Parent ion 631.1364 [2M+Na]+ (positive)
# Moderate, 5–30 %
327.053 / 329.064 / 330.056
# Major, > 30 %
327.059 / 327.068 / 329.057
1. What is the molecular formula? C14H13ClN4O2
2. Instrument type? Bruker timsTOF Pro 2
3. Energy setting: stepped 20/40 eV
4. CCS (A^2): 257.8
